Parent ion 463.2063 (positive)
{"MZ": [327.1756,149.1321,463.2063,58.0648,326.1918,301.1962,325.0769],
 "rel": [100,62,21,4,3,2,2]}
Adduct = [M+H]+
Neutral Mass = 462.1989
Candidate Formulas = C24H31FN2O4S (+0.4 ppm), C32H27FO2 (-1.0 ppm), C19H38Cl2FN2O3P (+2.0 ppm), C23H36ClFO4S (-3.6 ppm), C24H34ClF3OS (+4.2 ppm); 106 CHNOPSFCl formulas within 5 ppm
Formula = C24H31FN2O4S
Precursor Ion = C24H32FN2O4S+
Fragments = 327.1756 C21H24FO2+; 149.1321 C11H17+; 58.0648 C3H8N+
Groups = amide, sulfonamide, benzene ring, aryl fluoride
Smiles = O=C(NS(=O)(=O)N1CCC1)c1cc(C2CC2)c(OCC23CC4CC(CC(C4)C2)C3)cc1F
Instrument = Orbitrap ID-X
Collision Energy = NCE 20
